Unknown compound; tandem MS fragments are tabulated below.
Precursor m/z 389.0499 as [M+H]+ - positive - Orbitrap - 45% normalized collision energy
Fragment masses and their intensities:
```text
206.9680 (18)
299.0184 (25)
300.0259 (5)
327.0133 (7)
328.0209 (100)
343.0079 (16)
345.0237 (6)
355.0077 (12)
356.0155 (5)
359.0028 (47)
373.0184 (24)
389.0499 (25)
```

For [M+H]+ the neutral molecule weighs 389.0499 - 1.0073 = 388.0426.
The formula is C18H17BrN2O3 (+1.0 ppm, RDBE 11).
Fragment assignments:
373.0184 C17H14BrN2O3+, loss of CH4
359.0028 C16H12BrN2O3+, loss of C2H6
328.0209 C16H13BrN2O+, loss of C2H5O2
299.0184 C15H12BrN2+, loss of C3H6O3
206.9680 C9H6BrN+, loss of C9H12NO3
Cleaved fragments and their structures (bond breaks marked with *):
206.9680 *c1ccnc2ccc(Br)cc12
Name: SGC-GAK-1; Formula: C18H17BrN2O3; SMILES: COc1cc(Nc2ccnc3ccc(Br)cc23)cc(OC)c1OC
